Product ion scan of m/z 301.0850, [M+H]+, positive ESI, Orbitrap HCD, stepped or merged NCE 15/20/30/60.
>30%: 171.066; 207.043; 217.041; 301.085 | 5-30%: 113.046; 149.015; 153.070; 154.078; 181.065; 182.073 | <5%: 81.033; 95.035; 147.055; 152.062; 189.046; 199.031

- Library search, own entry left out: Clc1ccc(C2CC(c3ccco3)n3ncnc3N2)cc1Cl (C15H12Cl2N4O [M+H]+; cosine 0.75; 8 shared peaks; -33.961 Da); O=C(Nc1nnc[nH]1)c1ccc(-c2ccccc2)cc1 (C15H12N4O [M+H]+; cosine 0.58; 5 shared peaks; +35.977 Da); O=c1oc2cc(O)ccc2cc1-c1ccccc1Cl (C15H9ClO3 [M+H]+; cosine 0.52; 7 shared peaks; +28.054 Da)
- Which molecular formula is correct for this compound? C15H13ClN4O
- Which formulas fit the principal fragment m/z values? 217.041 C13H10ClO+; 207.043 C9H8ClN4+; 181.065 C13H9O+; 171.066 C9H7N4+; 154.078 C12H10+; 153.070 C12H9+; 149.015 C9H6Cl+; 147.055 C8H7N2O+
- How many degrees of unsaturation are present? 11
- Structure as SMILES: c1(C2CC(c3ccco3)n3ncnc3N2)ccccc1Cl
